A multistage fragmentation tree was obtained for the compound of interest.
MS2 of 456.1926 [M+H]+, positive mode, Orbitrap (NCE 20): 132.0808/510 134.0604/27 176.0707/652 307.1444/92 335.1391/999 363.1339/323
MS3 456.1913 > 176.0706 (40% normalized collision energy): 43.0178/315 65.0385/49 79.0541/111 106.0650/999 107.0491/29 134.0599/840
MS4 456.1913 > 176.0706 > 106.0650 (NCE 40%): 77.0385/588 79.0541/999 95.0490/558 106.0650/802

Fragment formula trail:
C27H26N3O4+ -(C17H16N2O2)-> C10H10NO2+ -(C3H2O2)-> C7H8N+
Question: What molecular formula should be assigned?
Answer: C27H25N3O4
Question: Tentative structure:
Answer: CC(=O)N1CC(C(=O)N2c3ccccc3CCC2C(=O)Nc2ccccc2)Oc2ccccc21
Question: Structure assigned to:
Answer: 1-(4-acetyl-3,4-dihydro-2H-1,4-benzoxazine-2-carbonyl)-N-phenyl-1,2,3,4-tetrahydroquinoline-2-carboxamide
